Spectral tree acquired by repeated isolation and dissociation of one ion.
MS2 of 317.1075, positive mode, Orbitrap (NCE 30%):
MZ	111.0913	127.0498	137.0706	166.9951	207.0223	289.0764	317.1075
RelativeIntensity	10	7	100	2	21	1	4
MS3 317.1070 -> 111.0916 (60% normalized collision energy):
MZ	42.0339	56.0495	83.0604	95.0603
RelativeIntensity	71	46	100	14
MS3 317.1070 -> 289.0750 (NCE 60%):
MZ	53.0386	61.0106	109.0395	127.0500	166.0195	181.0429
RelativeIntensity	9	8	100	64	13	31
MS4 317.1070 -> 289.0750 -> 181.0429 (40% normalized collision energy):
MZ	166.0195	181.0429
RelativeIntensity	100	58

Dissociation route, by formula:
C15H17N4O2S+ -(C9H6N2O2S)-> C6H11N2+
C15H17N4O2S+ -(C2H4)-> C13H13N4O2S+ -(C5H4N2O)-> C8H9N2OS+
adduct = [M+H]+
formula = C15H16N4O2S
name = 1-ethyl-N-(6-methoxy-1,3-benzothiazol-2-yl)-3-methyl-1H-pyrazole-5-carboxamide
smiles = CCn1nc(C)cc1C(=O)Nc1nc2ccc(OC)cc2s1
